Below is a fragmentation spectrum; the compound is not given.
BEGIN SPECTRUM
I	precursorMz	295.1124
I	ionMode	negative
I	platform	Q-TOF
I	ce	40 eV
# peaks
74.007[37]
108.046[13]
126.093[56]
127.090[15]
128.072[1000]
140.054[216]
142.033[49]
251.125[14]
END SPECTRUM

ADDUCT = [M-H]-
FORMULA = C14H20N2O3S
SMILES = n1c(CCCC(=O)N2CCCC(C(=O)O)C2)csc1C
